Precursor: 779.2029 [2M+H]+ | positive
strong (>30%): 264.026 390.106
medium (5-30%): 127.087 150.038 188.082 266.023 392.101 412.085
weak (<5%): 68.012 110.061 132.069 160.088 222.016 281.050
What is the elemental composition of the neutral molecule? C17H19N5O2S2
Assigned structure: Cc1ccccc1Nc1nnc(SCC(=O)Nc2cc(C(C)C)no2)s1
Instrument: Bruker timsTOF Pro 2
CE: stepped 20/40/60 eV
Collision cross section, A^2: 263.5
